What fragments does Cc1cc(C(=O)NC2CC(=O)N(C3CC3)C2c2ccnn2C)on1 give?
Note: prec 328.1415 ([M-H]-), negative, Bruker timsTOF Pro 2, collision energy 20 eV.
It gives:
strong (>30%): 243.131 328.143 [C16H18N5O3-]
medium (5-30%): 202.097 [C11H12N3O-] 243.123 262.108
CCS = 186.8
